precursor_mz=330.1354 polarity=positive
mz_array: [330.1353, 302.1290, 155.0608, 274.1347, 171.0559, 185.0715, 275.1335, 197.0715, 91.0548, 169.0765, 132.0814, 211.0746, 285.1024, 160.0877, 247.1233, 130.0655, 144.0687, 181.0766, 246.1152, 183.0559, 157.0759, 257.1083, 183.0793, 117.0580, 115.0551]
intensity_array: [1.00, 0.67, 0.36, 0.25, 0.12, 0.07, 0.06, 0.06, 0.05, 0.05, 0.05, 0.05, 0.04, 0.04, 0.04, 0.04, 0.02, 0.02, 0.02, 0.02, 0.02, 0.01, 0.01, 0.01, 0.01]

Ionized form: [M+H]+
Neutral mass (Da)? 329.1277
Identify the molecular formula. C19H15N5O
Give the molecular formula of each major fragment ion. 171.0559 C10H7N2O+; 160.0877 C9H10N3+; 155.0608 C10H7N2+; 130.0655 C9H8N+; 91.0548 C7H7+
What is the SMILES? c1ccc(NC(=O)c2cn(Cc3ccccc3)nn2)c2ccncc12
Which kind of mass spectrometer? Bruker timsTOF Pro 2
Energy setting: 20 eV
CCS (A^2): 188.0
